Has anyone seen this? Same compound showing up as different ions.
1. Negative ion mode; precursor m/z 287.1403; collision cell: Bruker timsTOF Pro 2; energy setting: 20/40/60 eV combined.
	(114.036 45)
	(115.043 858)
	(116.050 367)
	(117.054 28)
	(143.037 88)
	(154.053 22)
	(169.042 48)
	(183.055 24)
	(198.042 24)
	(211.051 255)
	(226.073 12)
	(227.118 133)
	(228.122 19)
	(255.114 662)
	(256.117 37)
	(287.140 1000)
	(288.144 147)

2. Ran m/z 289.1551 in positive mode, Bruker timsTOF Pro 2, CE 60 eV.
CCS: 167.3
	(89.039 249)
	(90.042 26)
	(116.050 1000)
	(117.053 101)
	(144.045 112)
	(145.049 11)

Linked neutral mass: 288.1476 from 287.1403 as [M-H]-, 288.1478 from 289.1551 as [M+H]+
1. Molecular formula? C16H20N2O3
2. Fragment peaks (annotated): from the [M+H]+ precursor, 144.045 C9H6NO+, 116.050 C8H6N+
3. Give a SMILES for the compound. CCC(C)C(NC(=O)c1ccc2[nH]ccc2c1)C(=O)OC
4. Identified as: methyl 2-[(1H-indol-5-yl)formamido]-3-methylpentanoate
